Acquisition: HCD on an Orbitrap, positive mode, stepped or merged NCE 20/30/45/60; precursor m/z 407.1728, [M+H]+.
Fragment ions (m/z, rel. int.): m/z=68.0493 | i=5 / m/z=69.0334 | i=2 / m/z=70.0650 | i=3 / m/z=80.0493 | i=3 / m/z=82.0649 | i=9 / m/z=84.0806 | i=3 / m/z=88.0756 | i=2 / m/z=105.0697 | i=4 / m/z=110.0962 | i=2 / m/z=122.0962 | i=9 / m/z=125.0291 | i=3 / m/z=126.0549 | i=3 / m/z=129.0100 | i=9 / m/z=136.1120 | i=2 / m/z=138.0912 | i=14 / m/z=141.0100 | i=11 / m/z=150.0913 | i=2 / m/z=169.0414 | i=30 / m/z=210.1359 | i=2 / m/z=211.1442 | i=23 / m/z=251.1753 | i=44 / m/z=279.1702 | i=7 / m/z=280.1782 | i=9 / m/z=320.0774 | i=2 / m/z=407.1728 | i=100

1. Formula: C21H27ClN2O4
2. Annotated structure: CN1CC2(CC3CCC(C2)N3C(=O)C(C)(C)Oc2ccc(Cl)cc2)OCC1=O
